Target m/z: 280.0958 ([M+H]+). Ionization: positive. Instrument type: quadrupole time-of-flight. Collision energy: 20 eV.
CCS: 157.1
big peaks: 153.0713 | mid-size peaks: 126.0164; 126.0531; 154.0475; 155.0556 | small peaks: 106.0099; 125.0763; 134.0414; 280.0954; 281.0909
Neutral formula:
C12H13F4NO2
Annotation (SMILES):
Cc1ccc(F)c(OC(C)C(=O)NCC(F)(F)F)c1
